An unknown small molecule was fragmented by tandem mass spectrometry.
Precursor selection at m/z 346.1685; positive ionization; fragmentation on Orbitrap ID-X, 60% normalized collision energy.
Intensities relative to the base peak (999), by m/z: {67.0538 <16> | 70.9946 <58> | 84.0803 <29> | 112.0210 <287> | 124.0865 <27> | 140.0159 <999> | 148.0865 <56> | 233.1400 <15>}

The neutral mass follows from [M+H]+ as 346.1685 - 1.0073 = 345.1612 Da.
Considering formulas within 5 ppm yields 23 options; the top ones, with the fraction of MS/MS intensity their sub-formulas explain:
C16H27NO5S +0.7 ppm, 94%
C17H23N5OS -3.2 ppm, 100%
C17H28FNOS2 +4.6 ppm, 93%
C17H23N5OS explains m/z 148.0865 as C8H10N3+, a fragment for which C16H27NO5S has no subformula.
C17H23N5OS is favoured by the fragmentation data (-3.2 ppm; RDBE 9).
Annotated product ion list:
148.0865 C8H10N3+, loss of C9H14N2OS
140.0159 C6H6NOS+, loss of C11H18N4
112.0210 C5H6NS+, loss of C12H18N4O
Which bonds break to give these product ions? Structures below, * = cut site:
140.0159 *C(=O)c1sc(C)nc1C
112.0210 *c1sc(C)nc1C
Assigned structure Cc1cnc(N(C)C2CCCN(C(=O)c3sc(C)nc3C)C2)nc1; molecular formula C17H23N5OS.
Remember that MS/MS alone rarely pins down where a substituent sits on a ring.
